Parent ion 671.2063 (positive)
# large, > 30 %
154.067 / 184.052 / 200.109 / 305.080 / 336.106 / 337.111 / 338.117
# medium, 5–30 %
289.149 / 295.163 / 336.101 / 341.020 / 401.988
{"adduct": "[2M+H]+", "formula": "C17H18FNO3S", "fragments": "336.106 C17H19FNO3S+", "rdbe": "9", "smiles": "CS(=O)(=O)c1ccc(C(C)NC(=O)Cc2cccc(F)c2)cc1", "instrument": "Bruker timsTOF Pro 2", "collision_energy": "40 eV", "ccs": "234.2"}
